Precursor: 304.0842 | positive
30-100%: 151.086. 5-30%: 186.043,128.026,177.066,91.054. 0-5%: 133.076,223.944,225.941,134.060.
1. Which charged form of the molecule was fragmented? [M+H]+
2. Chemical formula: C15H14ClN3O2
3. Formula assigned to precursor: C15H15ClN3O2+
4. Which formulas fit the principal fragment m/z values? 186.043 C7H9ClN3O+, 151.086 C8H11N2O+, 128.026 C6H7ClN+
5. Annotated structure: c1(Cl)cccc(NC(=O)NNC(=O)Cc2ccccc2)c1
6. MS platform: Orbitrap ID-X
7. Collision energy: NCE 20%
